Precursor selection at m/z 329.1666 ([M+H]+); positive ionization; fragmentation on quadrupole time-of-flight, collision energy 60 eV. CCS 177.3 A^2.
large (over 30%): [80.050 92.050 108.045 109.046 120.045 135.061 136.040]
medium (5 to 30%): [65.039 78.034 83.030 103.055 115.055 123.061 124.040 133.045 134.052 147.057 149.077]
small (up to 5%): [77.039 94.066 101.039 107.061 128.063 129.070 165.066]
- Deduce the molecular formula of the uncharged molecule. C19H21FN2O2
- Which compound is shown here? 2-{[3-(3-fluorophenyl)-2,2-dimethylpyrrolidin-1-yl]methyl}pyridine-3-carboxylic acid
- Candidate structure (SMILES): CC1(C)C(c2cccc(F)c2)CCN1Cc1ncccc1C(=O)O
